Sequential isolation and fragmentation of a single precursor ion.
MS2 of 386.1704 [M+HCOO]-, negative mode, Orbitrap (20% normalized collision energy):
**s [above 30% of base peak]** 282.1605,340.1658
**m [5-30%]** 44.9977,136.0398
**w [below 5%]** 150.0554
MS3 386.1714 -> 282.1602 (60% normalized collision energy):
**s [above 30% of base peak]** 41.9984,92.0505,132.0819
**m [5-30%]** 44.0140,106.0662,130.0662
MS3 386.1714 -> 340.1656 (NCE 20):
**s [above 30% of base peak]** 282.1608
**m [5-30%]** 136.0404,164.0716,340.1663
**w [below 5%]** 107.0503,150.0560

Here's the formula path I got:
C20H24N3O5- -(C3H4O4)-> C17H20N3O-
C20H24N3O5- -(CH2O2)-> C19H22N3O3-
Formula	C19H23N3O3
Smiles	N(CCCNC(=O)COc1cccc(C)c1)C(=O)c1ccc(C)nc1
